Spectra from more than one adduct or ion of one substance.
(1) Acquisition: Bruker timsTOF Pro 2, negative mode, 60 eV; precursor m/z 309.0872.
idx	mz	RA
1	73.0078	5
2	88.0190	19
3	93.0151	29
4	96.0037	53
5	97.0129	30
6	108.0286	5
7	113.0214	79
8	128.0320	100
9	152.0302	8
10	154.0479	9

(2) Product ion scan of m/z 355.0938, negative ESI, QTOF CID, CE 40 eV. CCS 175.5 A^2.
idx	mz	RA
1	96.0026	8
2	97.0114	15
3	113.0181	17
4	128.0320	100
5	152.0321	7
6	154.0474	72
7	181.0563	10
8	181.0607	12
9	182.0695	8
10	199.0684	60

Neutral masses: 310.0945 from 309.0872 as [M-H]-; 310.0956 from 355.0938 as [M+HCOO]-.
Q: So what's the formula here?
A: C15H16F2N2OS
Q: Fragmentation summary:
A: from the [M-H]- precursor, 128.0320 C6H4F2N-, 113.0214 C6H3F2-, 96.0037 C5H4S-, 93.0151 C6H2F-, 88.0190 C6H2N-
Q: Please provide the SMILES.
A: CC(Nc1ccc(F)c(F)c1)C(=O)NCCc1cccs1
